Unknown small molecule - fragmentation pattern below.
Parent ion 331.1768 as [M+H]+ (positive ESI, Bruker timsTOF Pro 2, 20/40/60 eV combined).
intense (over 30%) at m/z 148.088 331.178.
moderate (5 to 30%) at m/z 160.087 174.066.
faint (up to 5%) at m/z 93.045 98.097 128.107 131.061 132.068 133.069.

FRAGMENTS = 174.066 C9H8N3O+; 160.087 C9H10N3+; 148.088 C8H10N3+
FORMULA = C17H22N4O3
SMILES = COC1CCCCN(CC(=O)Nc2ccc3nc(C)cn3c2)C1=O
